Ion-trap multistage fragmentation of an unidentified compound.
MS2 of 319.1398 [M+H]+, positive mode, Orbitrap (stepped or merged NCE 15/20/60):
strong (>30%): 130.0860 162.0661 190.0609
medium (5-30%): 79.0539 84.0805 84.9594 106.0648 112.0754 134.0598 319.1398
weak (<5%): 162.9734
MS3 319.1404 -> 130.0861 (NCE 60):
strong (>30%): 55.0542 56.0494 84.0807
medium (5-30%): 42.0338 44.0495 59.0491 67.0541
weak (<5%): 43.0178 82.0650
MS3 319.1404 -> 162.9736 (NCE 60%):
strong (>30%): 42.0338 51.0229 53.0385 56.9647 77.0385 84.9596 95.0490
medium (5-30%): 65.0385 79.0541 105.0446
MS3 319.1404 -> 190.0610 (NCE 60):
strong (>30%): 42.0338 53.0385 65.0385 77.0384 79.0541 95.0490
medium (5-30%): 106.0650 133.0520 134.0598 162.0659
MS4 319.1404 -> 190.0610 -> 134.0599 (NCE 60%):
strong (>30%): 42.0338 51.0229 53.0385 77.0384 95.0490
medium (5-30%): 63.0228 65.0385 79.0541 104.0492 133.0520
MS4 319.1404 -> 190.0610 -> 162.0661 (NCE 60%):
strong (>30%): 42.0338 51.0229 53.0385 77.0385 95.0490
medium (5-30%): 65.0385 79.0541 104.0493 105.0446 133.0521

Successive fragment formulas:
C15H19N4O4+ -(C9H7N3O2)-> C6H12NO2+
C15H19N4O4+ -(C6H11NO2)-> C9H8N3O2+ -(CN2O)-> C8H8NO+
C15H19N4O4+ -(C6H11NO2)-> C9H8N3O2+ -(CO)-> C8H8N3O+
So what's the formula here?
C15H18N4O4
Predicted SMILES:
Cc1nc2cc[nH]n2c(=O)c1CC(=O)N1CCCC(C(=O)O)C1
